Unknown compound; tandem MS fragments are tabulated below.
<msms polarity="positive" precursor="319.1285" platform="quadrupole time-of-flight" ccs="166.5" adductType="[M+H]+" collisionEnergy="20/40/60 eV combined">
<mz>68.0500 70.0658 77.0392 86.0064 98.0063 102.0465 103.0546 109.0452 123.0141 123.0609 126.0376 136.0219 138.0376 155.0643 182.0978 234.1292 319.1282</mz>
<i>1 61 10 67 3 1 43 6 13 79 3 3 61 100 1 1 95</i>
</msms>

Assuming [M+H]+, subtracting the adduct gives 319.1285 - 1.0073 = 318.1212 Da for the neutral.
Accurate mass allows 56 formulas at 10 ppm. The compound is C17H19FN2OS (+3.2 ppm, 9 rings plus double bonds).
How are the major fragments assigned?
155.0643 C7H11N2S+, loss of C10H9FO
138.0376 C7H8NS+, loss of C10H12FNO
136.0219 C7H6NS+, loss of C10H14FNO
123.0609 C8H8F+, loss of C9H12N2OS
123.0141 C6H5NS+, loss of C11H15FNO
109.0452 C7H6F+, loss of C10H14N2OS; fluorobenzyl
103.0546 C8H7+, loss of C9H13FN2OS
86.0064 C3H4NS+, loss of C14H16FNO
70.0658 C4H8N+, loss of C13H12FNOS; pyrrolinium (proline/pyrrolidine immonium)
Matched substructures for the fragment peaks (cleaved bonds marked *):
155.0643 *N1CCCC1c1nccs1
138.0376 *CCCC(*)c1nccs1
136.0219 *CCCC(*)c1nccs1
123.0609 *C(C)c1ccc(F)cc1
We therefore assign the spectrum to s1ccnc1C1CCCN1C(=O)CC(C)c1ccc(F)cc1, a compound of formula C17H19FN2OS.
